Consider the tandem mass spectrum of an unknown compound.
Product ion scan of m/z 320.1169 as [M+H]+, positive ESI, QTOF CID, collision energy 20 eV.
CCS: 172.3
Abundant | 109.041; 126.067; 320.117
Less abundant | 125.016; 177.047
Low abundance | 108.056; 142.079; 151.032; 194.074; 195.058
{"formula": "C16H18ClN3O2", "smiles": "Cc1cc(C(=O)NC2(Cc3ccc(Cl)cc3)CCOC2)[nH]n1"}
